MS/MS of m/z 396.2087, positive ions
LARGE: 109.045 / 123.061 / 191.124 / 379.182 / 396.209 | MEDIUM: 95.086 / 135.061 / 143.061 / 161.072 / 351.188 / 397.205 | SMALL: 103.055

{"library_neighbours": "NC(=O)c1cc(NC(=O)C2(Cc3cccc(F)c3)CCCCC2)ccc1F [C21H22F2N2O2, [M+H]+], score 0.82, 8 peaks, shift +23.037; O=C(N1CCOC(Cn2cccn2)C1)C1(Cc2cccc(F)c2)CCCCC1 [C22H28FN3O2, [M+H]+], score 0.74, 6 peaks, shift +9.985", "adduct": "[M+H]+", "candidate_formulas": "C23H26FN3O2 (+1.3 ppm), C19H35Cl2NO3 (+5.1 ppm), C16H31FN3O5P (+7.3 ppm); 64 CHNOPSFCl formulas within 10 ppm", "formula": "C23H26FN3O2", "fragments": "379.182 C23H24FN2O2+, 191.124 C13H16F+, 109.045 C7H6F+", "neutral_losses": "H3N (ammonia) to 379.182", "diagnostic_ions": "109.045 = fluorobenzyl", "smiles": "NC(=O)N1CCc2ccc(NC(=O)C3(Cc4cccc(F)c4)CCCCC3)cc21", "instrument": "Bruker timsTOF Pro 2", "collision_energy": "20/40/60 eV combined", "ccs": "193.9"}
